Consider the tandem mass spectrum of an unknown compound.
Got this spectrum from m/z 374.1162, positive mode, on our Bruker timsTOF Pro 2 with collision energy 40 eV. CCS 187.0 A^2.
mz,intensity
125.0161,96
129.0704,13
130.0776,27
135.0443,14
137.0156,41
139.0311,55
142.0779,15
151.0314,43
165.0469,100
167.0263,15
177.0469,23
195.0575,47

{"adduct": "[M+H]+", "formula": "C20H20ClNO4", "smiles": "O=C(O)c1ccc(CNC(=O)C2(c3ccc(Cl)cc3)CCOCC2)cc1"}
